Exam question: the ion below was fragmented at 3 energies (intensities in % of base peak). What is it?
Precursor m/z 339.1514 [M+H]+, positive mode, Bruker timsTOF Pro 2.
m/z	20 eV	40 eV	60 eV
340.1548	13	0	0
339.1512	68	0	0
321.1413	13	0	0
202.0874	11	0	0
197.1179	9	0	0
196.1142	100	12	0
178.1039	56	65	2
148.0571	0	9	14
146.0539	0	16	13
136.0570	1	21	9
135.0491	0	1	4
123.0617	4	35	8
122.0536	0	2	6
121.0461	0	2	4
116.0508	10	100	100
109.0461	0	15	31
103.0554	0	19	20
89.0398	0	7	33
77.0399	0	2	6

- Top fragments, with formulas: 321.1413 C20H18FN2O+; 202.0874 C12H12NO2+; 196.1142 C11H15FNO+; 178.1039 C11H13FN+; 148.0571 C9H7FN+; 146.0539 C10H7F+; 136.0570 C8H7FN+; 123.0617 C8H8F+
- Best-fit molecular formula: C20H19FN2O2
- Structure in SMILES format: CC1CN(C(=O)Cc2ccc(C#N)cc2)CC(c2ccc(F)cc2)O1
